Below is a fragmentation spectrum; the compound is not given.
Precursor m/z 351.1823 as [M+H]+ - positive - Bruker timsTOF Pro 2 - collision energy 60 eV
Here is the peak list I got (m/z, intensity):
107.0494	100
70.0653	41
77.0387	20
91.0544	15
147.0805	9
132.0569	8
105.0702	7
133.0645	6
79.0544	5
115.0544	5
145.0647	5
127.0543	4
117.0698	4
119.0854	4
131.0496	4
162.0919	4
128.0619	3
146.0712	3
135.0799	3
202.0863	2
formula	C20H22N4O2
smiles	CCOc1ccc(C2CCCN2C(=O)Cn2nnc3ccccc32)cc1
name	2-(1H-1,2,3-benzotriazol-1-yl)-1-[2-(4-ethoxyphenyl)pyrrolidin-1-yl]ethan-1-one
